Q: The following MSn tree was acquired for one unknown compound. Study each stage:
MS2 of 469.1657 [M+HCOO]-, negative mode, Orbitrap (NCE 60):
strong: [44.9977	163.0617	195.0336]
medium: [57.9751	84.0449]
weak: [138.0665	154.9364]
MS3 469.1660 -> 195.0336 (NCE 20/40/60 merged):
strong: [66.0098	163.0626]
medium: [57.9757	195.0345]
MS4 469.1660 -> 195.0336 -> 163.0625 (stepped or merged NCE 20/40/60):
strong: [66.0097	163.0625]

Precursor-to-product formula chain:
C22H25N6O4S- -(C15H18N2O3)-> C7H7N4OS- -(S)-> C7H7N4O-
Q: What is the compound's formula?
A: C21H24N6O2S
Q: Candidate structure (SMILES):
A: O=C(NCCc1c[nH]c2ccccc12)C1CCCN1c1nnc(N2CCCC2=O)s1
